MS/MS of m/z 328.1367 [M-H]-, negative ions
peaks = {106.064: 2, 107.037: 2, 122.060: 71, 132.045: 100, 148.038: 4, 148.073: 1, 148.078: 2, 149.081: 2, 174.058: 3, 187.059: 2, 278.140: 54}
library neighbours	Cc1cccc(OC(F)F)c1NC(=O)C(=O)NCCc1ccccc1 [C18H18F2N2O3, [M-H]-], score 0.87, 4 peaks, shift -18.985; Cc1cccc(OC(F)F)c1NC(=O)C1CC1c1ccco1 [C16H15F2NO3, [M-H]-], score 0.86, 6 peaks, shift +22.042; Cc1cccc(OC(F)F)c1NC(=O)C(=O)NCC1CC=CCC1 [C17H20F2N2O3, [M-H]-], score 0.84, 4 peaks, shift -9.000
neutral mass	329.1439
candidate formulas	C16H21F2NO4 (+0.3 ppm), C12H20FN7OS (+1.7 ppm), C19H23NO2S (-3.0 ppm), C19H20FNO3 (+3.8 ppm), C12H23N7S2 (-5.0 ppm); 44 CHNOPSFCl formulas within 10 ppm
formula	C16H21F2NO4
smiles	c1ccc(C)c(NC(=O)C(C)OCC2CCCO2)c1OC(F)F
instrument	Bruker timsTOF Pro 2
collision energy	40 eV
ccs	171.7
